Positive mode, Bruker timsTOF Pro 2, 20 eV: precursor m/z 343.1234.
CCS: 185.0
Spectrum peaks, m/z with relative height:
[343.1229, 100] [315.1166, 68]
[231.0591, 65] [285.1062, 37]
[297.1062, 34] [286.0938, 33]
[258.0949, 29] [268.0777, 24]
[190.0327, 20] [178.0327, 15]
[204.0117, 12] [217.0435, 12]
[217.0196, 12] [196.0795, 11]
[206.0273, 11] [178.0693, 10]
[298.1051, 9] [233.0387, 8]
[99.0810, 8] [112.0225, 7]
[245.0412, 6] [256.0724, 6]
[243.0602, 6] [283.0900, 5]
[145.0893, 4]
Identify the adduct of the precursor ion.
[M+H]+
Which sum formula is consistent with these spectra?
C17H18N4O2S
Structure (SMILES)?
CCC1(Cn2cc(-c3csc(-c4ccccc4O)n3)nn2)COC1
